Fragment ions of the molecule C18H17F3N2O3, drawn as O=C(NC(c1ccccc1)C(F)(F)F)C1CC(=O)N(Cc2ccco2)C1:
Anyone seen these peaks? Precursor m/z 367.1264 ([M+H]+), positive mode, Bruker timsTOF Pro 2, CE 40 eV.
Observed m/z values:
Abundant (>30%): m/z 81.034 [C5H5O+],159.042 [C8H6F3+]
Less abundant (5-30%): m/z 109.046
Low abundance (<5%): m/z 96.045,270.074 [C13H11F3NO2+]
